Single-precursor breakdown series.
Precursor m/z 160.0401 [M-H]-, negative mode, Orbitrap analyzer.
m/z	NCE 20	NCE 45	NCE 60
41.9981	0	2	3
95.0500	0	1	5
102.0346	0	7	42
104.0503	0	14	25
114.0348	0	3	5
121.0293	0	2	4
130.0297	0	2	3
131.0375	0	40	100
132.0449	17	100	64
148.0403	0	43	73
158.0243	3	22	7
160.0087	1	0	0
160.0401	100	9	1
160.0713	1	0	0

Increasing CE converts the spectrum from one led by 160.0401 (C9H6NO2-) to one led by 131.0375 (C8H5NO-).
fragments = 132.0449 C8H6NO-, 131.0375 C8H5NO-, 104.0503 C7H6N-, 102.0346 C7H4N-
formula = C9H7NO2
smiles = O=Cc1c[nH]c2cccc(O)c12
name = 4-hydroxy-1H-indole-3-carbaldehyde
